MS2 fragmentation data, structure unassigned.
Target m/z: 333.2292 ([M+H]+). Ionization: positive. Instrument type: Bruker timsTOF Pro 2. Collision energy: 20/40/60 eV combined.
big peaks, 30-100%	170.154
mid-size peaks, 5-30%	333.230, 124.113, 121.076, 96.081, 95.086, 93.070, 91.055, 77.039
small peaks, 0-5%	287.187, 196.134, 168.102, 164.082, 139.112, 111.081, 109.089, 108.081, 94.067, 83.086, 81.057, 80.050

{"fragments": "170.154 C10H20NO+; 124.113 C8H14N+; 93.070 C7H9+", "formula": "C18H28N4O2", "groups": "urea, pyrazole", "smiles": "CCOC1CC(N(C)C(=O)NC2CCc3cn[nH]c3C2)C12CCC2"}
